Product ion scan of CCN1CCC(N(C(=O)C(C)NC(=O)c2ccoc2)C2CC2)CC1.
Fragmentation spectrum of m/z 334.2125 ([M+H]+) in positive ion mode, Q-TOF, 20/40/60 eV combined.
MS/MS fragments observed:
minor, below 5%: 110.0971 [C7H12N+],166.0507 [C8H8NO3+]
intermediate, 5-30%: 84.0817 [C5H10N+],138.0558 [C7H8NO2+],169.1708 [C10H21N2+]
dominant, above 30% of base peak: 95.0136 [C5H3O2+],112.1128 [C7H14N+],334.2129 [C18H28N3O3+]
CCS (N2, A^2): 174.9
